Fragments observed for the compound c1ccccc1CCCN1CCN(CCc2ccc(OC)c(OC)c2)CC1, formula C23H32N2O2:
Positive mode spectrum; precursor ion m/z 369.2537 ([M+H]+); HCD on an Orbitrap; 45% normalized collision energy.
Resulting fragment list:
mz,I(rel),Ion
165.091,100,C10H13O2+
217.170,26,C14H21N2+
150.068,24,C9H10O2+
70.065,18,C4H8N+
105.070,4,C8H9+
133.065,4,C9H9O+
98.084,2,C5H10N2+
135.080,2,C9H11O+
